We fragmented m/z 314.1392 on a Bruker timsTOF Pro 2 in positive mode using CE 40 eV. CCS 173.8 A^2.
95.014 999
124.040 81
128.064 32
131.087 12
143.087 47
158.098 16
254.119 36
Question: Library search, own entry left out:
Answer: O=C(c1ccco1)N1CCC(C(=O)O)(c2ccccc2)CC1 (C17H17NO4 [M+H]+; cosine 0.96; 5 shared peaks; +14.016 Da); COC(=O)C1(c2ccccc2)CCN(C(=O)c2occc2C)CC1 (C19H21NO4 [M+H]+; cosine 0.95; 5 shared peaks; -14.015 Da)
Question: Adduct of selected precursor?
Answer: [M+H]+
Question: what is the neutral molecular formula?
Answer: C18H19NO4
Question: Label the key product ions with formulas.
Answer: 254.119 C16H16NO2+, 143.087 C11H11+, 128.064 C10H8+, 124.040 C6H6NO2+, 95.014 C5H3O2+
Question: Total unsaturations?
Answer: 10
Question: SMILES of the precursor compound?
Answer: COC(=O)C1(c2ccccc2)CCN(C(=O)c2ccoc2)CC1
